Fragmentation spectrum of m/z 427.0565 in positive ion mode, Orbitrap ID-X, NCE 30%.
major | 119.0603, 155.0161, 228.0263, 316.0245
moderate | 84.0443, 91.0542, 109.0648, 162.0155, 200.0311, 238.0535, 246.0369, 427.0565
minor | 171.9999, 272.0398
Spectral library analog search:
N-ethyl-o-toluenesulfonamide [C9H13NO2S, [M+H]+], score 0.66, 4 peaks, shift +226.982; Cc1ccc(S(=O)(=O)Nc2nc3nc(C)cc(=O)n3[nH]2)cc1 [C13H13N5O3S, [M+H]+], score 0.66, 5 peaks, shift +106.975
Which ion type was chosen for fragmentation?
[M+H]+
Molecular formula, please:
C16H18N4O4S3
Elemental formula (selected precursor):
C16H19N4O4S3+
State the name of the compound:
N-[5-(ETHYLSULFANYL)-1,3,4-THIADIAZOL-2-YL]-1-(4-METHYLBENZENESULFONYL)-5-OXOPYRROLIDINE-2-CARBOXAMIDE
Connectivity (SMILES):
c1cc(C)ccc1S(=O)(=O)N1C(=O)CCC1C(=O)Nc1nnc(SCC)s1
